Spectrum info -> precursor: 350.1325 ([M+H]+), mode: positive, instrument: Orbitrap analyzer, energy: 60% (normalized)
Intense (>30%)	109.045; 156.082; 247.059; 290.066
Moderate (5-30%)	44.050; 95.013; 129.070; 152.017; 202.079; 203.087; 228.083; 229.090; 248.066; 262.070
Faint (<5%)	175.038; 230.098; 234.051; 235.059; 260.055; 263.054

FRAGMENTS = 290.066 C18H12NOS+, 247.059 C17H11S+, 156.082 C11H10N+
FORMULA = C20H19N3OS
RDBE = 13
GROUPS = lactam; tertiary amine; aniline nitrogen; benzene ring; thiophene
SMILES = CN1CCc2c(sc3c2C(=O)NC(c2ccc4ccccc4c2)N3)C1
